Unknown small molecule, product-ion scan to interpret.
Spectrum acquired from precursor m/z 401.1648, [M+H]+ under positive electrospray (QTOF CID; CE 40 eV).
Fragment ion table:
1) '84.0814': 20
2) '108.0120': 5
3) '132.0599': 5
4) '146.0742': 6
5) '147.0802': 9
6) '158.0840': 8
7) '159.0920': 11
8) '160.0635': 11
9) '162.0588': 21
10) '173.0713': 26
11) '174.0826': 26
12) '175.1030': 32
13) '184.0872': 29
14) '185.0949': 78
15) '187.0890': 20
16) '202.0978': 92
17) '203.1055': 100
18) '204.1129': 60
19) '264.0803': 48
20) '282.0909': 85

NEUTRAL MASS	400.1569
PRECURSOR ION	C20H25N4O3S+
FRAGMENTS	282.0909 C12H16N3O3S+, 264.0803 C12H14N3O2S+, 204.1129 C11H14N3O+, 202.0978 C11H12N3O+, 184.0872 C11H10N3+, 173.0713 C10H9N2O+, 162.0588 C6H12NO2S+, 84.0814 C5H10N+
DIAGNOSTIC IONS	84.0814 = tetrahydropyridinium (piperidine type)
FORMULA	C20H24N4O3S
RDBE	11
GROUPS	amide; aniline nitrogen; sulfonamide; benzene ring; pyridine; piperidine
SMILES	CS(=O)(=O)N1CCCC(Nc2ncccc2C(=O)N2CCc3ccccc32)C1
NAME	3-(2,3-dihydro-1H-indole-1-carbonyl)-N-(1-methanesulfonylpiperidin-3-yl)pyridin-2-amine
